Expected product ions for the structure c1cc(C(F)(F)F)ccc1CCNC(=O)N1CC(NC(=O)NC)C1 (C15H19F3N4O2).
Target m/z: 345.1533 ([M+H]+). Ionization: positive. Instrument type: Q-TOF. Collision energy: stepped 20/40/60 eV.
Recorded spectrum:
99.056 8 C4H7N2O+
113.071 37 C5H9N2O+
130.098 100 C5H12N3O+
133.045 14 C9H6F+
153.052 9
156.077 63 C6H10N3O2+
173.058 11 C9H8F3+
271.106 3 C13H14F3N2O+
288.133 5 C13H17F3N3O+
314.111 2 C14H15F3N3O2+
345.154 83 C15H20F3N4O2+
